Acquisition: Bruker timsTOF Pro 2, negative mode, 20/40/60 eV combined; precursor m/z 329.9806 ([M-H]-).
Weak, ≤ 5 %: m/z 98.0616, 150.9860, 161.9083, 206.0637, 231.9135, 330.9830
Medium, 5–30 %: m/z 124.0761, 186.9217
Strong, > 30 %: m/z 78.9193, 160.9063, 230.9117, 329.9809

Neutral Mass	330.9878
Formula	C12H14BrNO3S
Precursor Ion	C12H13BrNO3S-
Fragments	230.9117 C7H4BrO2S-; 186.9217 C6H4BrS-; 160.9063 C4H2BrS-; 124.0761 C7H10NO-; 78.9193 Br-
Name	(2S)-3-(3-bromothiophen-2-yl)-2-[(2-methylcyclopropyl)formamido]propanoic acid
Smiles	s1ccc(Br)c1CC(NC(=O)C1CC1C)C(=O)O
